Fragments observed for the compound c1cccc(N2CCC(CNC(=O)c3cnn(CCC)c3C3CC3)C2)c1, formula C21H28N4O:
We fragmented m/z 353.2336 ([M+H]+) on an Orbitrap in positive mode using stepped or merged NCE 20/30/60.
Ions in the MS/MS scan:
> 30 %: 177.102 [C10H13N2O+] / 107.060 [C6H7N2+] / 149.107 [C9H13N2+]. 5–30 %: 80.049 [C5H6N+] / 353.233 [C21H29N4O+] / 135.055 [C7H7N2O+].
